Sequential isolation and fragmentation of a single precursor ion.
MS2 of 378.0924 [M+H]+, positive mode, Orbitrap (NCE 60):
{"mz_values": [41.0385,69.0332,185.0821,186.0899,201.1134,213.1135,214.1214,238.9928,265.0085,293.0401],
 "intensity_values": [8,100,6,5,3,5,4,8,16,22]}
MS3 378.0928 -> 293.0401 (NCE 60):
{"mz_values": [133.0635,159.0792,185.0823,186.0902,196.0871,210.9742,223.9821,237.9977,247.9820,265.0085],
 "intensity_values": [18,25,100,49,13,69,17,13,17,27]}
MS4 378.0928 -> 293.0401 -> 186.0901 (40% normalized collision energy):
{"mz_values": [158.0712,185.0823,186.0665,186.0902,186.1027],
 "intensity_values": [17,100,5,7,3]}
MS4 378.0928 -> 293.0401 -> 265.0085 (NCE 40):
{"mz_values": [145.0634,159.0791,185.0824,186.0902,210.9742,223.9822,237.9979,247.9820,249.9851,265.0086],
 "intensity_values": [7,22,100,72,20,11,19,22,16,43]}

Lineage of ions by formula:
C16H21BrN5O+ -(C4H7NO)-> C12H14BrN4+ -(C2H4Br)-> C10H10N4+
C16H21BrN5O+ -(C4H7NO)-> C12H14BrN4+ -(C2H4)-> C10H10BrN4+
Give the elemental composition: C16H20BrN5O. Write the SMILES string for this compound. NC1CCCN(c2c(Br)cnc3[nH]cc(NC(=O)C4CC4)c23)C1.
